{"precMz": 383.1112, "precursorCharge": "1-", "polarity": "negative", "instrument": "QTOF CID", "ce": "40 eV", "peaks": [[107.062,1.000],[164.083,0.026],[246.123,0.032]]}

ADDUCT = [M+Cl]-
FORMULA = C17H21FN4OS
FRAGMENTS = 107.062 C6H7N2-
RDBE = 9
SMILES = Cc1cnccc1NC(=O)NCC1CC(F)CN1Cc1cccs1
